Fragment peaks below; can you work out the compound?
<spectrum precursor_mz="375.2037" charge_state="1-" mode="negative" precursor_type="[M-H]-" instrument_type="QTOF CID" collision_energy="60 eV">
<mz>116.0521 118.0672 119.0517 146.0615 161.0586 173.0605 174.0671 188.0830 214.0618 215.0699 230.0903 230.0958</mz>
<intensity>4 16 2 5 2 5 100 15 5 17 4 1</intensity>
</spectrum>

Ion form [M-H]-; neutral M computed as 375.2037 + 1.0073 = 376.2110.
Elemental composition C19H28N4O4 (-0.2 ppm, RDBE 8), picked from 44 formulas within 10 ppm.
Identify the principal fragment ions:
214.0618 C11H8N3O2-, loss of C8H19NO2
188.0830 C10H10N3O-, loss of C9H17NO3
174.0671 C9H8N3O-, loss of C10H19NO3
118.0672 C8H8N-, loss of C11H19N3O4
116.0521 C8H6N-, loss of C11H21N3O4
Candidate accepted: Cc1nc2c(c(C)c1CCC(=O)N1CCCC(OCCO)C1)c(=O)[nH]n2C, C19H28N4O4.
